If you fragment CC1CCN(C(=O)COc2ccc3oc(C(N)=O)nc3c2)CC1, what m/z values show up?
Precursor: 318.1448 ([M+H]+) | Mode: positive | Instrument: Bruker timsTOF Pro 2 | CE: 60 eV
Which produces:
70.0658 82 C4H8N+
82.0656 50 C5H8N+
84.0814 999 C5H10N+
90.0344 86 C6H4N+
98.0970 201 C6H12N+
100.1126 48 C6H14N+
118.0291 70 C7H4NO+
126.0918 167 C7H12NO+
CCS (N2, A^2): 183.2
